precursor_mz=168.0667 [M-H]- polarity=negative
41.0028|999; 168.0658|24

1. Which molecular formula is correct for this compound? C8H11NO3
2. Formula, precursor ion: C8H10NO3-
3. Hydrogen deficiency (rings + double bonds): 4
4. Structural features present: carboxylic acid
5. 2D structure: CCC(C)c1cc(C(=O)O)on1
6. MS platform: Orbitrap ID-X
7. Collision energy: 15% (normalized)
